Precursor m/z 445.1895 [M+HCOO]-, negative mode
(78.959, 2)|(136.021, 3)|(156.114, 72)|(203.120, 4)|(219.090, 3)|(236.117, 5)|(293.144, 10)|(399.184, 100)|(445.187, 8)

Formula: C21H25FN4O3. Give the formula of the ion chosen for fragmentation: C22H26FN4O5-. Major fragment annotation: 399.184 C21H24FN4O3-; 156.114 C7H14N3O-. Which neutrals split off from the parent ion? CH2O2 (formic acid from the adduct) to 399.184. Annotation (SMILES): c1cccc(Oc2cccc(F)c2)c1CNC(=O)N1CCC(NC(=O)NC)CC1. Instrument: Bruker timsTOF Pro 2. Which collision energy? 20/40/60 eV combined. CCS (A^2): 205.9.
